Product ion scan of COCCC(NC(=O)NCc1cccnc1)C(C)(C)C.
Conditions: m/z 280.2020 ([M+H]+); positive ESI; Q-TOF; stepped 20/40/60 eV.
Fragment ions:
m/z: 69.0705, 80.0500, 86.0971, 92.0500, 93.0574, 97.1016, 109.0764, 135.0558, 146.1543, 152.0823, 248.1760, 280.2022
Rel. Int.: 80, 63, 342, 666, 466, 560, 718, 1000, 436, 264, 895, 389
ion: C5H9+, C5H6N+, C5H12N+, C6H6N+, C6H7N+, C7H13+, C6H9N2+, C7H7N2O+, C8H20NO+, C7H10N3O+, C14H22N3O+, C15H26N3O2+
